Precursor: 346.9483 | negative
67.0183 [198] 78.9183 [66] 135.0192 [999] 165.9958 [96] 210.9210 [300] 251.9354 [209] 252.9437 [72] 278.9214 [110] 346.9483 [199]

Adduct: [M-H]-
Formula: C14H9BrN2O2S
Fragments: 278.9214 C10H4BrN2OS-, 252.9437 C9H6BrN2S-, 251.9354 C9H5BrN2S-, 78.9183 Br-, 67.0183 C4H3O-
Smiles: c1sc(NC(=O)c2ccco2)nc1-c1ccc(Br)cc1
Name: N-[4-(4-bromophenyl)-1,3-thiazol-2-yl]-2-furamide
Instrument: Orbitrap ID-X
Collision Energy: NCE 45
